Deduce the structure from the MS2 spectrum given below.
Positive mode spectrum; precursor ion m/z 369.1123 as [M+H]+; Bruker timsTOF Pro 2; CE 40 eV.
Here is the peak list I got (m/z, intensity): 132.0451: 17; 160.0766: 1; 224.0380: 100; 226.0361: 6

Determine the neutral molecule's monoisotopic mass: 368.1042. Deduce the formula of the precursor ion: C16H21N2O6S+. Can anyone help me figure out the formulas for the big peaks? 224.0380 C10H10NO3S+, 132.0451 C8H6NO+. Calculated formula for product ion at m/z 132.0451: C8H6NO+. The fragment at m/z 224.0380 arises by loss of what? C6H11NO3. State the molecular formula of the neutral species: C16H20N2O6S. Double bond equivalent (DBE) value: 8. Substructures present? carboxylic acid; amide; aniline nitrogen; sulfonamide; benzene ring; morpholine. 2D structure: O=C(O)CC1CN(C(=O)c2ccc(N3CCCS3(=O)=O)cc2)CCO1.
